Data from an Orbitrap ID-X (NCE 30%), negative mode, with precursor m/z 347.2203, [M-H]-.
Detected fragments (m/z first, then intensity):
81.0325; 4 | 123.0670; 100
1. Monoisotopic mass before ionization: 348.2274
2. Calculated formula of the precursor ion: C17H27N6O2-
3. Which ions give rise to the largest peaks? 123.0670 C5H7N4-
4. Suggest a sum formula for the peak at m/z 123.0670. C5H7N4-
5. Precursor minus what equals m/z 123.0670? C12H20N2O2
6. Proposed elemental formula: C17H28N6O2
7. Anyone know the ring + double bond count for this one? 7
8. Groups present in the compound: tertiary amine, urea, morpholine
9. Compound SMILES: O=C(NCC1(N2CCOCC2)CCCCC1)N1CCn2cnnc2C1
